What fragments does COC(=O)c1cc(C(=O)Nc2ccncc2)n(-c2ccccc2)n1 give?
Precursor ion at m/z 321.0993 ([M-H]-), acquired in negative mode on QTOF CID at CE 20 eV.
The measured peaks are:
strong (>30%): 321.100 [C17H13N4O3-] 201.067 [C11H9N2O2-] 116.051
medium (5-30%): 202.065 117.048
Ion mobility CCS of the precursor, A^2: 180.8
